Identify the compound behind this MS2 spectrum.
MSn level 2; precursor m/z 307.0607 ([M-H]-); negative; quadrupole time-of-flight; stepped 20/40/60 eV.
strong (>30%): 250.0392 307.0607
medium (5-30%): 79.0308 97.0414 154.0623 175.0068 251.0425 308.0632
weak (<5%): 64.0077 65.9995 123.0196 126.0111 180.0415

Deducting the [M-H]- adduct from the precursor gives 307.0607 + 1.0073 = 308.0680 Da.
Within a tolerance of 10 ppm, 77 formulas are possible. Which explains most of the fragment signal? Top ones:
C8H10F2N6O5 -0.3 ppm, 91%
C13H13ClN4O3 +1.2 ppm, 91%
C12H13N4O4P +1.7 ppm, 91%
C11H9FN6O4 +3.4 ppm, 91%
C11H12N6O3S -3.8 ppm, 91%
Coverage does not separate C13H13ClN4O3 from C8H10F2N6O5; the formula is C13H13ClN4O3 (+1.2 ppm, RDBE 9).
Can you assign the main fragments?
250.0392 C11H9ClN3O2-, loss of C2H3NO
154.0623 C6H8N3O2-, loss of C7H4ClNO
126.0111 C6H5ClN-, loss of C7H7N3O3
Parts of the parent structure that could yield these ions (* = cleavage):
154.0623 *c1c(N)n(C)c(=O)n(C)c1=O
126.0111 *Nc1cccc(Cl)c1
Answer: 6-amino-N-(3-chlorophenyl)-1,3-dimethyl-2,4-dioxo-1,2,3,4-tetrahydropyrimidine-5-carboxamide; C13H13ClN4O3; Cn1c(N)c(C(=O)Nc2cccc(Cl)c2)c(=O)n(C)c1=O
